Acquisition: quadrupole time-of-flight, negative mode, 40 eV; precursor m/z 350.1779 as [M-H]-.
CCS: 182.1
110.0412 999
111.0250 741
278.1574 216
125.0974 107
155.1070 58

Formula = C19H26FNO4
Smiles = CC(Oc1cccc(F)c1)C(=O)NCC1CCC2(CCOCC2)C1O
